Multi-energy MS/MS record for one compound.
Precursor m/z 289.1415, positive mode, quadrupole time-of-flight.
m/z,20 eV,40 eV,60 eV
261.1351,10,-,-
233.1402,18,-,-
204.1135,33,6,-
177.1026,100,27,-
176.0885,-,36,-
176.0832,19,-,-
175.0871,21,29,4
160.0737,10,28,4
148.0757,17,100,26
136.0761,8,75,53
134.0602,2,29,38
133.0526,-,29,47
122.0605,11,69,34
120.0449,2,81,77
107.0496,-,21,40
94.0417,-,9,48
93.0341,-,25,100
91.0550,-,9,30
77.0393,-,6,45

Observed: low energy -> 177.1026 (C10H13N2O+) base peak; high energy -> 93.0341 (C6H5O+) base peak.
1. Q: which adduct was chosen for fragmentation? [M+H]+
2. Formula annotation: C13H16N6O2
3. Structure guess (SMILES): c1ccc(O)cc1N1CCN(C(=O)Cn2cnnn2)CC1
4. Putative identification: 1-[4-(3-hydroxyphenyl)piperazin-1-yl]-2-(1H-1,2,3,4-tetrazol-1-yl)ethan-1-one
